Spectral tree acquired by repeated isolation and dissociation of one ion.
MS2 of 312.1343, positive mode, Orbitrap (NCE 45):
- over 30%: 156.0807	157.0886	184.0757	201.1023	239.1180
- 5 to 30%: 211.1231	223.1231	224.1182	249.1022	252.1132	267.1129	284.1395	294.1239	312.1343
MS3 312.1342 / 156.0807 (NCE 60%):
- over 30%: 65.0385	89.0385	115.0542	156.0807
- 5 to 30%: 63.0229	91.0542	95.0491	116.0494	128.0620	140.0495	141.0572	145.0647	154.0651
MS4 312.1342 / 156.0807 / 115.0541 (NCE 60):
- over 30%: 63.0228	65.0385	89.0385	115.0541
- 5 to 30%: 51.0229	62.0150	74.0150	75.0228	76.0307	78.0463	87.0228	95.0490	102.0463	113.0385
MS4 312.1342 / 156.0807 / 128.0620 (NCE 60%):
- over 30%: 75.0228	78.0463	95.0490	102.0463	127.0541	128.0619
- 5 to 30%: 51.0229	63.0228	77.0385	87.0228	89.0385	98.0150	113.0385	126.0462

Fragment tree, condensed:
C17H18N3O3+, minus C6H8N2O3 gives C11H10N+, minus C2H3N gives C9H7+
C17H18N3O3+, minus C6H8N2O3 gives C11H10N+, minus CH2N gives C10H8+
How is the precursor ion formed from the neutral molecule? [M+H]+. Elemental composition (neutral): C17H17N3O3. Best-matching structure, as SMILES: c1cc(C)cc2c(C(=O)NC3CCC(=O)NC3=O)cc(C)nc12.
